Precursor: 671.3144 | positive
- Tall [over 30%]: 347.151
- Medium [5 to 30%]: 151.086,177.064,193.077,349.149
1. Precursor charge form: [2M+Na]+
2. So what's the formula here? C15H24N4O2S
3. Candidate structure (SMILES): CC(C)c1nc(CCNC(=O)NCC(=O)N2CCCC2)cs1
4. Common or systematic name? 1-[2-oxo-2-(pyrrolidin-1-yl)ethyl]-3-{2-[2-(propan-2-yl)-1,3-thiazol-4-yl]ethyl}urea
5. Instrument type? Bruker timsTOF Pro 2
6. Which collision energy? stepped 20/40/60 eV
7. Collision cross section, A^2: 254.6
